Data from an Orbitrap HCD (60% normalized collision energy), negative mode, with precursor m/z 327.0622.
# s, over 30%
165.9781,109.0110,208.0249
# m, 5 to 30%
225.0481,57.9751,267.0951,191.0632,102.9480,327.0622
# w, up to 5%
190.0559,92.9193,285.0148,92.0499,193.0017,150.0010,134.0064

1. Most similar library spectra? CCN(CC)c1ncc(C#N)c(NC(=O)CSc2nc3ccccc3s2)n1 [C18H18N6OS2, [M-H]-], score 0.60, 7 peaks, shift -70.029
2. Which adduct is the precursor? [M-H]-
3. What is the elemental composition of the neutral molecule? C17H16N2OS2
4. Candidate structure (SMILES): CC1CCc2sc3nc(S)n(-c4ccccc4)c(=O)c3c2C1
